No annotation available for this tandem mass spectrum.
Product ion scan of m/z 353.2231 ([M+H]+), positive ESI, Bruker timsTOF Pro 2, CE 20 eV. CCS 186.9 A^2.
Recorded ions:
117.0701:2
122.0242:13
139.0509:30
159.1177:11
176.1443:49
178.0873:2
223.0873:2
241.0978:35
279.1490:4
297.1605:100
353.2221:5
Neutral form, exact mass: 352.2151. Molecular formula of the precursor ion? C22H29N2O2+. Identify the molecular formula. C22H28N2O2. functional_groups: amide, benzene ring, pyridine. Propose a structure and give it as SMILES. CC(C)(C)n1cccc(C(=O)NC2(Cc3ccccc3)CC2(C)C)c1=O.
